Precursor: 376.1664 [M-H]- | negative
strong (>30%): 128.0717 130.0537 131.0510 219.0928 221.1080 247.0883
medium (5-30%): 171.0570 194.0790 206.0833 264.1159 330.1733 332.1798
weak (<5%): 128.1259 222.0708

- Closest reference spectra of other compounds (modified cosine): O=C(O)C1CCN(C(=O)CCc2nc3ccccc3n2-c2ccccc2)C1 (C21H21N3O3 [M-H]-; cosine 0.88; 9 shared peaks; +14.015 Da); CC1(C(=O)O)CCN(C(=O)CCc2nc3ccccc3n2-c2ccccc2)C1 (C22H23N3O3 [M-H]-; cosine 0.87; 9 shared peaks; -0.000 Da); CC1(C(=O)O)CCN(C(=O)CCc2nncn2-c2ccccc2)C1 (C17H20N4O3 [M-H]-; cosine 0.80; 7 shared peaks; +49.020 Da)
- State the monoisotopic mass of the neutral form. 377.1739
- Formulas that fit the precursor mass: C22H23N3O3 (-0.7 ppm), C12H24FN9O2S (-5.6 ppm), C20H22F3N3O (+5.8 ppm); 73 CHNOPSFCl formulas within 10 ppm
- MolecularFormula: C22H23N3O3
- Enter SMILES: O=C(O)C1CCCN(C(=O)CCc2nc3ccccc3n2-c2ccccc2)C1
- Instrument: Bruker timsTOF Pro 2
- Energy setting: 40 eV
- Collision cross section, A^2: 202.5
